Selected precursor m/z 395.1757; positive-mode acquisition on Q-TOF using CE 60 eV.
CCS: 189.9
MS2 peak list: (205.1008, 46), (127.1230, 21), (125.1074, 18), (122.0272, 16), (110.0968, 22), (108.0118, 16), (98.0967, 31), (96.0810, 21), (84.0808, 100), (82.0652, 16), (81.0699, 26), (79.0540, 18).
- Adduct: [M+H]+
- Which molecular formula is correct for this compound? C18H26N4O4S
- Assigned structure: CCOc1ccccc1-c1noc(CN2CCCCC2CNS(C)(=O)=O)n1
- So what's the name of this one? N-[(1-{[3-(2-ethoxyphenyl)-1,2,4-oxadiazol-5-yl]methyl}piperidin-2-yl)methyl]methanesulfonamide
